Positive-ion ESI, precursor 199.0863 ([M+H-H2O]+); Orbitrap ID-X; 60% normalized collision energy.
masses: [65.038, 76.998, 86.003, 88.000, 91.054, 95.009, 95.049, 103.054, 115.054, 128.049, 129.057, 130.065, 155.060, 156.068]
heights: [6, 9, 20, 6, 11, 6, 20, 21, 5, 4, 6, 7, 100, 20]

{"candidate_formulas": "C12H12N2O2 (-1.3 ppm), C9H16ClF3 (+1.5 ppm), C7H13ClN6 (+2.6 ppm), C7H12F4N2O (+4.7 ppm)", "formula": "C12H12N2O2", "smiles": "Cc1ccc(-n2nc(C(=O)O)cc2C)cc1"}
